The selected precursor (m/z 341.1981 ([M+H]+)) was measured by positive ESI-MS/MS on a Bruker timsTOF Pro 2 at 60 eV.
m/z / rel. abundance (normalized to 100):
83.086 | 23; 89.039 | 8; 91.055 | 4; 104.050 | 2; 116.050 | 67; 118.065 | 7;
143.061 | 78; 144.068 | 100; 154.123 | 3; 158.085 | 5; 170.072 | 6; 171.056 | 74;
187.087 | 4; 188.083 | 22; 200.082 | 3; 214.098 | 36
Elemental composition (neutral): C19H24N4O2
SMILES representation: O=C(NCCNC(=O)C1CCCCC1)c1cccc(-n2ccnc2)c1
Which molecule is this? N-(2-{[3-(1H-imidazol-1-yl)phenyl]formamido}ethyl)cyclohexanecarboxamide
